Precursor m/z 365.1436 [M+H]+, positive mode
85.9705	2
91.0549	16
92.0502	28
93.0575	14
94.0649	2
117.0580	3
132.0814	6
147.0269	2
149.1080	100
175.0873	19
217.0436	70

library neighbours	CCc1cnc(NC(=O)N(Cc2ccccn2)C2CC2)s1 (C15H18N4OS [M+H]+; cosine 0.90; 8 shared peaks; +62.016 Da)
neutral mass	364.1358
candidate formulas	C20H20N4OS (+1.5 ppm), C11H21ClN8O4 (-3.0 ppm), C9H26ClN6O5P (-7.6 ppm); 102 CHNOPSFCl formulas within 10 ppm
formula	C20H20N4OS
diagnostic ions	91.0549 = benzyl/tropylium
smiles	O=C(Nc1ncc(Cc2ccccc2)s1)N(Cc1ccccn1)C1CC1
instrument	Bruker timsTOF Pro 2
collision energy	stepped 20/40/60 eV
ccs	189.0
